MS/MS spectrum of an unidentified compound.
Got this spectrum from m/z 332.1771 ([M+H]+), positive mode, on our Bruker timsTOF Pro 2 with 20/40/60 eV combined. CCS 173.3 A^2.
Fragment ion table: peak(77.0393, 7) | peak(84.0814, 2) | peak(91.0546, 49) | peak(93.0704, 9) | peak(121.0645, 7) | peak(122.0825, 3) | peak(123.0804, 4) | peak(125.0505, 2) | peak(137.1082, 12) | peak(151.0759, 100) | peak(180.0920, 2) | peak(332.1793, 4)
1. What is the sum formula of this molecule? C18H22FN3O2
2. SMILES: C1CN(c2ncccc2F)CC1NCc1c(OC)cccc1OC
